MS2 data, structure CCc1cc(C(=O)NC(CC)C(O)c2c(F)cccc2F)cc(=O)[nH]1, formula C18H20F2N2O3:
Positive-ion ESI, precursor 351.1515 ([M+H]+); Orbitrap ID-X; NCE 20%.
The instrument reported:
moderate (5–30 %) at m/z 150.0549 [C8H8NO2+]	333.1405 [C18H19F2N2O2+].
intense (> 30 %) at m/z 351.1509 [C18H21F2N2O3+].
